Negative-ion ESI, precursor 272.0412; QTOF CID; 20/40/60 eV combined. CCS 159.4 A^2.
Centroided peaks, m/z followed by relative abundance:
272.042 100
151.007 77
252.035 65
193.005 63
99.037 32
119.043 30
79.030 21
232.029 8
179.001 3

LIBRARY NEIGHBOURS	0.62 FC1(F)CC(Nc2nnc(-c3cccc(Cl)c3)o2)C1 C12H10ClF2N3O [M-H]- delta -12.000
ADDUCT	[M-H]-
NEUTRAL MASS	273.0480
CANDIDATE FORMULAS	C12H8FN5S (+0.1 ppm), C11H10ClF2N3O (+1.6 ppm), C7H12FNO9 (-4.1 ppm), C11H7N5O4 (-4.9 ppm); 32 CHNOPSFCl formulas within 10 ppm
FORMULA	C11H10ClF2N3O
FRAGMENTS	252.035 C11H8ClFN3O-, 232.029 C11H7ClN3O-, 193.005 C8H4ClN3O-, 179.001 C8H4ClN2O-, 151.007 C7H4ClN2-
NEUTRAL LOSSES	FH (hydrogen fluoride) to 252.035
SMILES	CC(F)(F)CNc1nnc(-c2cccc(Cl)c2)o1
